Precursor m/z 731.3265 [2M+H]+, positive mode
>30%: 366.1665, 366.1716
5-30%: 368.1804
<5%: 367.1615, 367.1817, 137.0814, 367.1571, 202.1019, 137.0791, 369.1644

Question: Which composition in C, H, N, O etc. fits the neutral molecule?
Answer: C18H19N7O2
Question: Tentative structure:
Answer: C1CCN(c2cccc(-c3noc(C4Cn5cnnc5CN4C)n3)c2)C1=O
Question: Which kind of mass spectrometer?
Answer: Bruker timsTOF Pro 2
Question: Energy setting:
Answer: 40 eV
Question: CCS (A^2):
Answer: 248.6
